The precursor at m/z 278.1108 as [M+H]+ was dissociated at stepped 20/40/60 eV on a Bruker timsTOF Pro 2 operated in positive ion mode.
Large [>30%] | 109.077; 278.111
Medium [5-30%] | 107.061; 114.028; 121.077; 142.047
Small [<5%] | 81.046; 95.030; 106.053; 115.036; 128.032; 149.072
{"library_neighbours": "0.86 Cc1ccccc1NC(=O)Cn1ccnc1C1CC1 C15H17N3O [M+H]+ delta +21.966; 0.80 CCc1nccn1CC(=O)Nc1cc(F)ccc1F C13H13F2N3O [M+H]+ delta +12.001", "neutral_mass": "277.1027", "candidate_formulas": "C11H14F3N3O2 (-1.0 ppm), C14H13F2N3O (+3.1 ppm), C10H20N3O2PS (+7.7 ppm); 23 CHNOPSFCl formulas within 10 ppm", "formula": "C14H13F2N3O", "groups": "amide; benzene ring; imidazole; aryl fluoride", "smiles": "O=C(Cn1ccnc1C1CC1)Nc1ccc(F)c(F)c1", "name": "2-(2-cyclopropyl-1H-imidazol-1-yl)-N-(3,4-difluorophenyl)acetamide"}
